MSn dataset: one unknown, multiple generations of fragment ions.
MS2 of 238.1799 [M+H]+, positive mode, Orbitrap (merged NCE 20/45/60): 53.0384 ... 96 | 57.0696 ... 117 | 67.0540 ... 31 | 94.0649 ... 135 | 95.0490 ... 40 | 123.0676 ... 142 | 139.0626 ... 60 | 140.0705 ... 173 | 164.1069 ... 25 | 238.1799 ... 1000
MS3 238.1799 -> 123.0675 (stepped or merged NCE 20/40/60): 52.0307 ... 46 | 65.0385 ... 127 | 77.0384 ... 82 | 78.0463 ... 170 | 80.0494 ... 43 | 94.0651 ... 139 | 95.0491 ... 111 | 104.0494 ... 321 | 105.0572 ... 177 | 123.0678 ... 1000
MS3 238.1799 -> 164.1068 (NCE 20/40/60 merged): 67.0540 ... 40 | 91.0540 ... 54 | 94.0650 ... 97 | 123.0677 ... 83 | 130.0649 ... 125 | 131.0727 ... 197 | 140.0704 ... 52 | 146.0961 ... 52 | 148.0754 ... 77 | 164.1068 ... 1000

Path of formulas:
C14H24NO2+ -(C7H15O)-> C7H9NO+
C14H24NO2+ -(C4H10O)-> C10H14NO+
formula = C14H23NO2
smiles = Cc1cc(CC(C)CC(C)(C)C)n(O)c(=O)c1
name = Piroctone
